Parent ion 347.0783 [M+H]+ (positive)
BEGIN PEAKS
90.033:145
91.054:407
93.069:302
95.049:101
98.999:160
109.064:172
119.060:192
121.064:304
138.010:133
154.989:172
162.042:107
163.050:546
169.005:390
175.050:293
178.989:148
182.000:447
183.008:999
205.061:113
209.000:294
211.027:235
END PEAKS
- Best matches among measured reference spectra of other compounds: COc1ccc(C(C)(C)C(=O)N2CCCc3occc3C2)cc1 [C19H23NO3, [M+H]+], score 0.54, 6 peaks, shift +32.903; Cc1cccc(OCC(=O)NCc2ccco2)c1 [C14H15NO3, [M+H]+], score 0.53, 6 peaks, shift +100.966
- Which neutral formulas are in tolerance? C11H15F4N2O4P (+1.3 ppm), C10H17ClF6N2S (+1.5 ppm), C17H15ClN2O4 (-2.9 ppm); 54 CHNOPSFCl formulas within 5 ppm
- What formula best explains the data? C17H15ClN2O4
- Which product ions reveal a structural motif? 91.054 = benzyl/tropylium
- Molecular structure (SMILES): Cc1ccc(OCC(=O)NN=Cc2cc3c(cc2Cl)OCO3)cc1
- Instrument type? Orbitrap ID-X
- Energy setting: NCE 60%
